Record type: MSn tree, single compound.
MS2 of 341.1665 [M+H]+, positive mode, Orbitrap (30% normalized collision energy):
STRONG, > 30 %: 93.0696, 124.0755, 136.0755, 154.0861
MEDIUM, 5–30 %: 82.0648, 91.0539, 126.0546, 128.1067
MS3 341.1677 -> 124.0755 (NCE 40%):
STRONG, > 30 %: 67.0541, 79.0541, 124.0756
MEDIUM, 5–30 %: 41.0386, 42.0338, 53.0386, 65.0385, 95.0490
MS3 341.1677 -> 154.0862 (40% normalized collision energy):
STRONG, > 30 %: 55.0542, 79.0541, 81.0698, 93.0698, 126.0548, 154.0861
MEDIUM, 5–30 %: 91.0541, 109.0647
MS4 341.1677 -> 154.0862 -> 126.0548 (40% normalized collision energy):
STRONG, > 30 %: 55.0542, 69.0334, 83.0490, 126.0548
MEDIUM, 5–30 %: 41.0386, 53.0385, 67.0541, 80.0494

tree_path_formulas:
C17H23F2N2O3+ -(C10H13F2NO2)-> C7H10NO+
C17H23F2N2O3+ -(C9H11F2NO)-> C8H12NO2+ -(C2H4)-> C6H8NO2+
Formula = C17H22F2N2O3
Name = N-[1-(2,4-difluorophenoxy)propan-2-yl]-1-oxa-7-azaspiro[3.5]nonane-7-carboxamide
Smiles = CC(COc1ccc(F)cc1F)NC(=O)N1CCC2(CCO2)CC1
